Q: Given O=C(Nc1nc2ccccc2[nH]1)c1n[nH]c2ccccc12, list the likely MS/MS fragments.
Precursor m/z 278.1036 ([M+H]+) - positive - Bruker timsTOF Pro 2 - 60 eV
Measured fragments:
'63.023','4'
'89.039','19'
'90.034','100'
'92.050','12'
'93.057','3'
'117.045','38'
'134.072','21'
'145.040','60'
Ion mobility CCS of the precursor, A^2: 163.4
